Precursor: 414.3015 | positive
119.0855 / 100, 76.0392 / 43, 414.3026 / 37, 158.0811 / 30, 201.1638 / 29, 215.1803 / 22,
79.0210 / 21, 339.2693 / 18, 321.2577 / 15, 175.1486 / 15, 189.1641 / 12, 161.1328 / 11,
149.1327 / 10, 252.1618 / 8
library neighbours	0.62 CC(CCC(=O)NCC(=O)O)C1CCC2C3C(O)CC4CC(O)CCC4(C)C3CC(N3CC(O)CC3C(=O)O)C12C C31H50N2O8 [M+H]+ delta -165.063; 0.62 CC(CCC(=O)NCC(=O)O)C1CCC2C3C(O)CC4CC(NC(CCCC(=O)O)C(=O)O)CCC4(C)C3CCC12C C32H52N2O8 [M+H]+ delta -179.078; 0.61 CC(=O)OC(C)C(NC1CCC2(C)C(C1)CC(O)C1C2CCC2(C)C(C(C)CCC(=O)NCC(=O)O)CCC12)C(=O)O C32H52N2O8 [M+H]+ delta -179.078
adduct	[M+H-2H2O]+
candidate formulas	C19H43N7O3S (+1.2 ppm), C22H39F4N5 (+2.7 ppm), C26H43NO5 (+2.7 ppm), C25H44N3O2P (-3.9 ppm), C21H44ClN5O3 (+4.6 ppm); 15 CHNOPSFCl formulas within 5 ppm
formula	C26H43NO5
fragments	158.0811 C7H12NO3+; 119.0855 C9H11+; 76.0392 C2H6NO2+
class	Lipids and lipid-like molecules > Steroids and steroid derivatives > Bile acids, alcohols and derivatives
np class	Terpenoids / Steroids / Cholane steroids
smiles	CC(CCC(=O)NCC(=O)O)C1CCC2C3C(O)CC4CC(O)CCC4(C)C3CCC12C
instrument	Orbitrap ID-X
collision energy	NCE 20%
